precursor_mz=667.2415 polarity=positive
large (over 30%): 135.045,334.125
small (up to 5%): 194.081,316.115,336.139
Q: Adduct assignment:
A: [2M+H]+
Q: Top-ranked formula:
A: C18H17F2NO3
Q: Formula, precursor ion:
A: C36H35F4N2O6+
Q: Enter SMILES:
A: O=C(c1cccc(CO)c1)N1CC(O)CC1c1cc(F)ccc1F
Q: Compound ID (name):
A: 5-(2,5-difluorophenyl)-1-[3-(hydroxymethyl)benzoyl]pyrrolidin-3-ol
Q: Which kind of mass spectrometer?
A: Bruker timsTOF Pro 2
Q: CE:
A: stepped 20/40/60 eV
Q: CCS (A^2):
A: 240.5
